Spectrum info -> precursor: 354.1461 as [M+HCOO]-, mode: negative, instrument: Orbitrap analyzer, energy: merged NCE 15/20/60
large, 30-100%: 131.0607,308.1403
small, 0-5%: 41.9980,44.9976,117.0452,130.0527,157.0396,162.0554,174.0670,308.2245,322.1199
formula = C18H19N3O2
smiles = COc1cccc(CCNC(=O)Nc2c[nH]c3ccccc23)c1
